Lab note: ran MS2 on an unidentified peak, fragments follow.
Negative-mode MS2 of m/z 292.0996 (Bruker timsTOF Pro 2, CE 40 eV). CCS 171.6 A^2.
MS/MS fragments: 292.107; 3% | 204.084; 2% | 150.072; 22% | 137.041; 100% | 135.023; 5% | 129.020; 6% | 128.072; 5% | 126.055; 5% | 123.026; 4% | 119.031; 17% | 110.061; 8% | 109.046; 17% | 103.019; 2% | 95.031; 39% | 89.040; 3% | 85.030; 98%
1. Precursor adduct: [M-H]-
2. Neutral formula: C15H16FNO4
3. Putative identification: 2-[2-(3-fluorophenyl)morpholine-4-carbonyl]cyclopropane-1-carboxylic acid
4. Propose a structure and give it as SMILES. O=C(O)C1CC1C(=O)N1CCOC(c2cccc(F)c2)C1
